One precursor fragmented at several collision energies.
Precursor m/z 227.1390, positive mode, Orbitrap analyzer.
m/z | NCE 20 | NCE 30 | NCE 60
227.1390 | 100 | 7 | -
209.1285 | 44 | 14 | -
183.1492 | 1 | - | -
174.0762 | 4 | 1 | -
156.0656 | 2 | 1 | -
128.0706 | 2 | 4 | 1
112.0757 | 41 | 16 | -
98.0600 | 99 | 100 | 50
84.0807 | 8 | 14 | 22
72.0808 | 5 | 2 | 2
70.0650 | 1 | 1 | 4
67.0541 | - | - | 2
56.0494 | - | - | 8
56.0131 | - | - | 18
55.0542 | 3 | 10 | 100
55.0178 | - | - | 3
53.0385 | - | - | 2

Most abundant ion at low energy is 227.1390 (C11H19N2O3+); at high energy it is 55.0542 (C4H7+).
Question: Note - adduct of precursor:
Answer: [M+H]+
Question: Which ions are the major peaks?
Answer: 209.1285 C11H17N2O2+; 112.0757 C6H10NO+; 98.0600 C5H8NO+; 84.0807 C5H10N+; 56.0131 C2H2NO+; 55.0542 C4H7+
Question: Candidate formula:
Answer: C11H18N2O3
Question: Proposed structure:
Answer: O=C(O)C1CCCN(C(=O)N2CCCC2)C1
